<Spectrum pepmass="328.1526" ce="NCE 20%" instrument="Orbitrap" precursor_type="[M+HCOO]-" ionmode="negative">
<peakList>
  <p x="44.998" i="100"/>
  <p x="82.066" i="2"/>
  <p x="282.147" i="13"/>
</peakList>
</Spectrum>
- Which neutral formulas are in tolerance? C14H17N7 (-0.5 ppm), C13H27ClFNS (+2.5 ppm), C11H23F2N3OS (+5.0 ppm); 10 CHNOPSFCl formulas within 5 ppm
- What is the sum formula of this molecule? C14H17N7
- Neutral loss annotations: CH2O2 (formic acid from the adduct) to 282.147
- Which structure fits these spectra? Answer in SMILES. CCn1nnc(C)c1CNc1cnn(-c2ccccc2)n1
